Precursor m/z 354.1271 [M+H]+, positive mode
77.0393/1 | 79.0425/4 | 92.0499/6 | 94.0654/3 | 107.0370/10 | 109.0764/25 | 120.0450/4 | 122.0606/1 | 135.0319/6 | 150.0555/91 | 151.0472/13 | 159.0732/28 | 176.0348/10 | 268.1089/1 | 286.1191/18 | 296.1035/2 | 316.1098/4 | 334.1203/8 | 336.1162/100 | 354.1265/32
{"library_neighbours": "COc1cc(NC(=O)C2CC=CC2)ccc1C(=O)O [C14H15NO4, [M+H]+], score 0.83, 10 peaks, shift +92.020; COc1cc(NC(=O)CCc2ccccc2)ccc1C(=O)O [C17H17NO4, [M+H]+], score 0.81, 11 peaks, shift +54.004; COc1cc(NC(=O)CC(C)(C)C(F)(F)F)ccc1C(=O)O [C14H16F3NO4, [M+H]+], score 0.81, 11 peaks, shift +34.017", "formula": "C16H17F2N3O4", "smiles": "c1(C(=O)O)ccc(NC(=O)Cc2c(C)nn(C(F)F)c2C)cc1OC", "name": "4-{2-[1-(difluoromethyl)-3,5-dimethyl-1H-pyrazol-4-yl]acetamido}-2-methoxybenzoic acid", "instrument": "Bruker timsTOF Pro 2", "collision_energy": "stepped 20/40/60 eV", "ccs": "184.7"}
